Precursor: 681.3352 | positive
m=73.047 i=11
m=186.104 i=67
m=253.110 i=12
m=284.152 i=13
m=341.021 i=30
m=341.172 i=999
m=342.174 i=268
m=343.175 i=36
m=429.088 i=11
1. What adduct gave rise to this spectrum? [2M+H]+
2. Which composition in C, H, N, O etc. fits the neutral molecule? C17H20N6O2
3. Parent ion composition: C34H41N12O4+
4. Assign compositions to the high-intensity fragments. 341.172 C17H21N6O2+; 186.104 C11H12N3+
5. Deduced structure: Cn1c(N2CCC(Nc3nc4ccccc4[nH]3)C2)cc(=O)n(C)c1=O
6. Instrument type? Bruker timsTOF Pro 2
7. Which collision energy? stepped 20/40/60 eV
8. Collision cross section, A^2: 239.5
